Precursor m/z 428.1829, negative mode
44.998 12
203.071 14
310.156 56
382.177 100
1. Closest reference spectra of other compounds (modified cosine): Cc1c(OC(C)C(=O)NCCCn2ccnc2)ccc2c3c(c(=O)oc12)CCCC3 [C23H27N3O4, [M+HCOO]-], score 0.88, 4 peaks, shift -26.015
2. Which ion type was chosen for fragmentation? [M+HCOO]-
3. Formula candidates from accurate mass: C21H25N3O4 (+0.5 ppm), C18H26FN3O5 (-2.5 ppm), C22H21N7 (-3.0 ppm), C19H30FN3S2 (-4.8 ppm); 33 CHNOPSFCl formulas within 5 ppm
4. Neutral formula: C21H25N3O4
5. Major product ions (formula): 382.177 C21H24N3O4-, 310.156 C18H20N3O2-, 203.071 C12H11O3-
6. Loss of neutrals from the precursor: CH2O2 (formic acid from the adduct) to 382.177
7. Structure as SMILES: CCCc1cc(=O)oc2cc(OC(C)C(=O)NCCCn3ccnc3)ccc12
8. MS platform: Orbitrap ID-X
9. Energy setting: 15% (normalized)
